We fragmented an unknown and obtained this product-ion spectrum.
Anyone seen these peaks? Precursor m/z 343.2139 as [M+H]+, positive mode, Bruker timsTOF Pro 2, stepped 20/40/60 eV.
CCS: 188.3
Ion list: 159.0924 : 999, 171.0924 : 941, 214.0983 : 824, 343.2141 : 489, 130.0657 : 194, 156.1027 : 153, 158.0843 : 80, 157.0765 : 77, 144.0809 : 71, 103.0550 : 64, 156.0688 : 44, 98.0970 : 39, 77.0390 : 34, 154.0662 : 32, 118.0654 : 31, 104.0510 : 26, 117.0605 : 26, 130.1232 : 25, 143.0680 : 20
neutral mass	342.2056
precursor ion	C19H27N4O2+
fragments	214.0983 C12H12N3O+, 171.0924 C11H11N2+, 159.0924 C10H11N2+
formula	C19H26N4O2
rdbe	9
smiles	c1ccc(-n2cc(CNC(=O)N3CCC(C)C(OC)C3)c(C)n2)cc1
